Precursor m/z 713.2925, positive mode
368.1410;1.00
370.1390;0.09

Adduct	[2M+Na]+
Formula	C18H23N3O2S
Rdbe	9
Instrument	Bruker timsTOF Pro 2
Collision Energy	20 eV
Ccs	265.0
